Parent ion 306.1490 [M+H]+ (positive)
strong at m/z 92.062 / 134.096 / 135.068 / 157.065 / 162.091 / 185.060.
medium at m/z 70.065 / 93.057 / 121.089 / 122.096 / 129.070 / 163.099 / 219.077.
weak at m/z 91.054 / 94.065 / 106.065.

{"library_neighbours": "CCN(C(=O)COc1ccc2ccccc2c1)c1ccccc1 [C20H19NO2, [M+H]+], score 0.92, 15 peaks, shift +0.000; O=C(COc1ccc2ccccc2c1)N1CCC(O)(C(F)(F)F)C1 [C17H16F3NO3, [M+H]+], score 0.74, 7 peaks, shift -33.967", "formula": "C20H19NO2", "precursor_ion": "C20H20NO2+", "fragments": "185.060 C12H9O2+, 162.091 C10H12NO+, 157.065 C11H9O+, 135.068 C8H9NO+, 134.096 C9H12N+", "smiles": "CCN(C(=O)COc1cccc2ccccc12)c1ccccc1", "instrument": "Orbitrap ID-X", "collision_energy": "30% (normalized)"}
